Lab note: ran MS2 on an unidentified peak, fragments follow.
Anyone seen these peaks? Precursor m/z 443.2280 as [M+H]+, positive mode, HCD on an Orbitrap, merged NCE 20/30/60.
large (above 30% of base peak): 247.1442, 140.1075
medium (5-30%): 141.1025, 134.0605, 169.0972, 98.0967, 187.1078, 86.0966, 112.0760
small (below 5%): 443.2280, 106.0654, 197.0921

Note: [M+H]+ assumed; M = 443.2280 - 1.0073 = 442.2207 Da.
Note: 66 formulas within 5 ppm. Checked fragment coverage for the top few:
C18H31ClN8O3 -0.1 ppm, 100%
C17H31N8O4P +0.3 ppm, 100%
C16H27FN10O4 +1.5 ppm, 100%
C21H32F2N4O2S -1.5 ppm, 100%
C23H30N4O5 -2.0 ppm, 100%
Result: C23H30N4O5 (-2.0 ppm, RDBE 11). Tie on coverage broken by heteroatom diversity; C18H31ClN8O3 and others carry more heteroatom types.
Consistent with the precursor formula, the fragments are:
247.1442 C14H19N2O2+, loss of C9H12N2O3
169.0972 C8H13N2O2+, loss of C15H18N2O3
141.1025 C7H13N2O+, loss of C16H18N2O4
140.1075 C8H14NO+, loss of C15H17N3O4
134.0605 C8H8NO+, loss of C15H23N3O4
112.0760 C6H10NO+, loss of C17H21N3O4
106.0654 C7H8N+, loss of C16H23N3O5
98.0967 C6H12N+, loss of C17H19N3O5
86.0966 C5H12N+, loss of C18H19N3O5
Substructures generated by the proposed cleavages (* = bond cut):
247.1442 *N1CC(C(=O)N2CCCCC2)Oc2ccccc21
169.0972 *CN1C(=O)NC(CC)(CC)C1=O
140.1075 *CC(*)C(=O)N1CCCCC1
134.0605 *C1CN(*)c2ccccc2O1
Answer: C23H30N4O5, C(C)C1(CC)NC(=O)N(CC(=O)N2CC(C(=O)N3CCCCC3)Oc3ccccc32)C1=O
